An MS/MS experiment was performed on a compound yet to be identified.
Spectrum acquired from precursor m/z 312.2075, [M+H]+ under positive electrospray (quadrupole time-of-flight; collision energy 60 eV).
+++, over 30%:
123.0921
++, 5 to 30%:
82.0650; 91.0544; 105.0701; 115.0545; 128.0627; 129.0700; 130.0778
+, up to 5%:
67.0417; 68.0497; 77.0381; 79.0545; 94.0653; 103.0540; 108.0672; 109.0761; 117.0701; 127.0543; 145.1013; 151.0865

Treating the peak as [M+H]+ leaves a neutral of 312.2075 - 1.0073 = 311.2002 Da.
Elemental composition C19H25N3O (+1.5 ppm, RDBE 9), picked from 16 formulas within 10 ppm.
Product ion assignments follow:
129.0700 C10H9+, loss of C9H17N3O
123.0921 C7H11N2+, loss of C12H15NO
115.0545 C9H7+, loss of C10H19N3O
105.0701 C8H9+, loss of C11H17N3O
82.0650 C5H8N+, loss of C14H18N2O
Each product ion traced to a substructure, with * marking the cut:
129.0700 *CCC(*)c1ccccc1C
123.0921 *Cc1c(C)nn(C)c1C
115.0545 *CC(*)c1ccccc1C
105.0701 *C(*)c1ccccc1C
Verdict: Cc1ccccc1C1CCCN1C(=O)Cc1c(C)nn(C)c1C (formula C19H25N3O).
